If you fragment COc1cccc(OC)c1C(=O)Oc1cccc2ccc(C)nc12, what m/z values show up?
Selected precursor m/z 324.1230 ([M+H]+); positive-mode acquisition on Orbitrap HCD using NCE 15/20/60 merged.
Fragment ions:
165.0546 999 = C9H9O3+, 150.0311 153 = C8H6O3+, 168.0417 111 = C8H8O4+, 122.0361 83 = C7H6O2+, 107.0128 29, 79.0541 23 = C6H7+
